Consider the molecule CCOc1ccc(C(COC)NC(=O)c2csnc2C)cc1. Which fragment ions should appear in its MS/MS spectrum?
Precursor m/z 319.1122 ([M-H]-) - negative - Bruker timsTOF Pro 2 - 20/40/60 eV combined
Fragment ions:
(98.007 45)
(118.030 11)
(243.024 15)
(245.039 4)
(257.039 7)
(272.063 11)
(287.086 100)
(319.112 19)
